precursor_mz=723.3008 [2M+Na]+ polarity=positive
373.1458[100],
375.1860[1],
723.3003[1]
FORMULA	C17H20F2N4O2
PRECURSOR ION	C34H40F4N8NaO4+
RDBE	9
INSTRUMENT	Bruker timsTOF Pro 2
COLLISION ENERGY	20 eV
CCS	249.1
